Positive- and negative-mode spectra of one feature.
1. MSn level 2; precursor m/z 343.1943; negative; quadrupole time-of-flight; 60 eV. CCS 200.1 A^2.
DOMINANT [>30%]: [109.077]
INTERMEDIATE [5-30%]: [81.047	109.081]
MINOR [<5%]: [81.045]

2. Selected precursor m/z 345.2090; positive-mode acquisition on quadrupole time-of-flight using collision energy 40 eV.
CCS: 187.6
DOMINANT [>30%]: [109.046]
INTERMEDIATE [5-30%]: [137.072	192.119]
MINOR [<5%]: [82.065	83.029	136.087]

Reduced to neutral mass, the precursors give 344.2016 from 343.1943 as [M-H]-; 344.2017 from 345.2090 as [M+H]+.
formula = C19H25FN4O
fragments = from the [M-H]- precursor, 109.077 C6H9N2-
smiles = CC(C)c1cc(C(=O)NC2CCN(Cc3ccc(F)cc3)CC2)n[nH]1
